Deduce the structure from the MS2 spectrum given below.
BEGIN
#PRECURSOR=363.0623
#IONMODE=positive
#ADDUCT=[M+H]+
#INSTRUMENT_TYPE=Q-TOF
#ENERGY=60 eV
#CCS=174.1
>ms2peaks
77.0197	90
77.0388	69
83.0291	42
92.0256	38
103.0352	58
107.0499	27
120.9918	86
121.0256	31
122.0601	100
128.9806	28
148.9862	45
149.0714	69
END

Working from [M+H]+: M = 363.0623 - 1.0073 = 362.0550 Da.
Mass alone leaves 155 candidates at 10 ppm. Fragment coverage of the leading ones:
C14H13F3N2O4S +0.6 ppm, 100%
C12H15F5N2OS2 +1.2 ppm, 100%
C13H11F4N4O2P -1.5 ppm, 100%
C10H12F2N8OS2 +1.8 ppm, 100%
C14H11ClF4N4O -2.0 ppm, 100%
Fragment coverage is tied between C14H13F3N2O4S and C12H15F5N2OS2; the assignment is C14H13F3N2O4S (+0.6 ppm, RDBE 8).
Can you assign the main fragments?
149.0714 C8H9N2O+, loss of C6H5F3O3S
148.9862 C5H3F2OS+, loss of C9H11FN2O3
121.0256 C5H4F3+, loss of C9H10N2O4S
120.9918 C4H3F2S+, loss of C10H11FN2O4
103.0352 C5H5F2+, loss of C9H9FN2O4S
92.0256 C6H4O+, loss of C8H10F3N2O3S
77.0388 C6H5+, loss of C8H9F3N2O4S; phenyl
77.0197 C3H3F2+, loss of C11H11FN2O4S
Which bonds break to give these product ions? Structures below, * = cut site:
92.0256 *Oc1ccc(*)cc1
77.0388 *c1ccc(*)cc1
Result: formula C14H13F3N2O4S, SMILES COc1ccc(-c2noc(C3CS(=O)(=O)CC3C(F)(F)F)n2)cc1
Other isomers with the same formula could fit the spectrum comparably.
